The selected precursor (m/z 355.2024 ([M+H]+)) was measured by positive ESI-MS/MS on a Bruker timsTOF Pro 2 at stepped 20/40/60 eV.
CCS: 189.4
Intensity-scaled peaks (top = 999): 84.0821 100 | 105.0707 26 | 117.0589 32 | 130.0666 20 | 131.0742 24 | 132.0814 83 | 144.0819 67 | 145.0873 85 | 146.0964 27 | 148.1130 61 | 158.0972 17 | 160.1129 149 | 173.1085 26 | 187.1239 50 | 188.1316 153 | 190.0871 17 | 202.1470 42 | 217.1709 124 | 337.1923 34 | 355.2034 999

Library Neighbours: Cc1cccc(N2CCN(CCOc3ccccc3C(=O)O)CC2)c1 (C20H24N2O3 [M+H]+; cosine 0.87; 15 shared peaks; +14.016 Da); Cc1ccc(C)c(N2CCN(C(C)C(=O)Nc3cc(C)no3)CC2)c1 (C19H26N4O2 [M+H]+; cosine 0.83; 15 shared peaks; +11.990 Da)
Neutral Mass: 354.1943
Formula: C21H26N2O3
Fragments: 217.1709 C14H21N2+; 188.1316 C12H16N2+; 160.1129 C11H14N+
Smiles: Cc1cccc(N2CCN(CCOc3ccccc3C(=O)O)CC2)c1C
